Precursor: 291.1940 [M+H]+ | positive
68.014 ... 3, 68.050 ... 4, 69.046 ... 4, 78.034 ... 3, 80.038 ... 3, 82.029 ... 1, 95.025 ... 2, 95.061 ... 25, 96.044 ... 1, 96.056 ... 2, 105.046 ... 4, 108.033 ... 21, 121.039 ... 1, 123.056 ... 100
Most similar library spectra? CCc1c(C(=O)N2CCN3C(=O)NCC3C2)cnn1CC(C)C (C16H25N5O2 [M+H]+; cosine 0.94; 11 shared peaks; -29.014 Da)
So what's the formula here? C14H22N6O
Can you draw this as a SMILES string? CCc1c(C(=O)NC(C)c2nc[nH]n2)cnn1C(C)(C)C
Instrument: Bruker timsTOF Pro 2
Collision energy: 60 eV
Collision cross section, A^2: 174.0
